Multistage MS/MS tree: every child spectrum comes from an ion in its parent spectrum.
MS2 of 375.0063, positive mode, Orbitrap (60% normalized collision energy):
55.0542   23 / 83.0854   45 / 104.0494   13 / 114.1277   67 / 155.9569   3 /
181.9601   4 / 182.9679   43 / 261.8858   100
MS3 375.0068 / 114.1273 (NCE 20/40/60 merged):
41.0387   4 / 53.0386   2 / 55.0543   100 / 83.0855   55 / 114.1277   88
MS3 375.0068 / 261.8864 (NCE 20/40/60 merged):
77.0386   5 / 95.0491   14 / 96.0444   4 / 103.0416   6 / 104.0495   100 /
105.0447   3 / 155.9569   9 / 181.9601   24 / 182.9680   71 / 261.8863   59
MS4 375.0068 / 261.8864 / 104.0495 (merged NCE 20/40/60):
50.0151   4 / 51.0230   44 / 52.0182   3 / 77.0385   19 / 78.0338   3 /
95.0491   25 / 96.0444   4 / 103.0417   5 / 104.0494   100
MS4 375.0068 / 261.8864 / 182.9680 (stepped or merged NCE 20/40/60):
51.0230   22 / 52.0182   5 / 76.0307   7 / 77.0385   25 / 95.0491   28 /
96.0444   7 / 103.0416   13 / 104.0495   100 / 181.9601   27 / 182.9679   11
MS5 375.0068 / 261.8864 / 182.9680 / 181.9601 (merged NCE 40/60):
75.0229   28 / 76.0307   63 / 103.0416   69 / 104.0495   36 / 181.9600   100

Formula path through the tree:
C14H21Br2N2+, minus C7H5Br2N gives C7H16N+
C14H21Br2N2+, minus C7H15N gives C7H6Br2N+, minus Br gives C7H6BrN+, minus H gives C7H5BrN+
adduct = [M+H]+
formula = C14H20Br2N2
smiles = CN(Cc1cc(Br)cc(Br)c1N)C1CCCCC1
name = bromhexine
